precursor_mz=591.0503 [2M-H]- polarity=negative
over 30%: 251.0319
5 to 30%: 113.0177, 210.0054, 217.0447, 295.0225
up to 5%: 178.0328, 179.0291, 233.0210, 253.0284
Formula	C12H12N2O3S2
Fragments	251.0319 C11H11N2OS2-; 113.0177 C4H5N2S-
Rdbe	8
Smiles	Cc1cc(C(=O)NCc2nc(C(=O)O)cs2)c(C)s1
Name	2-{[(2,5-dimethylthiophen-3-yl)formamido]methyl}-1,3-thiazole-4-carboxylic acid
Instrument	Bruker timsTOF Pro 2
Collision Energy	40 eV
Ccs	227.9
